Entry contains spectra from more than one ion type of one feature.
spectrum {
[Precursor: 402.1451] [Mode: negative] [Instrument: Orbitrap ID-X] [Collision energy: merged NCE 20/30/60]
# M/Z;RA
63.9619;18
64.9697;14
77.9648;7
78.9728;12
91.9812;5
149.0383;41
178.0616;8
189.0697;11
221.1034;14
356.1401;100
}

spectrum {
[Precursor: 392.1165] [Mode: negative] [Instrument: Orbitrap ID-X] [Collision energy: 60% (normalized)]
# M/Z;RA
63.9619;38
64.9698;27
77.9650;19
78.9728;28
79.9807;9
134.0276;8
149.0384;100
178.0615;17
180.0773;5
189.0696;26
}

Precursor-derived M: 357.1469 from 402.1451 as [M+HCOO]-, 357.1471 from 392.1165 as [M+Cl]-.
FORMULA	C14H23N5O4S
FRAGMENTS	from the [M+Cl]- precursor, 189.0696 C7H13N2O2S-; 149.0384 C4H9N2O2S-; 78.9728 HNO2S-; 64.9698 HO2S-; 63.9619 O2S-
SMILES	C1CCCN1S(=O)(=O)NC1CCN(c2cc(=O)n(C)c(=O)n2C)C1
